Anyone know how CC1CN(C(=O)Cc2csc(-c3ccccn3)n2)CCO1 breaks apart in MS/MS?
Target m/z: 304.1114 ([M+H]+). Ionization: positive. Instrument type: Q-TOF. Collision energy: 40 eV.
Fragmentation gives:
strong (>30%): 175.033 [C9H7N2S+]
medium (5-30%): 203.028 [C10H7N2OS+] 105.045 102.092 [C5H12NO+]
weak (<5%): 84.081 [C5H10N+] 70.995
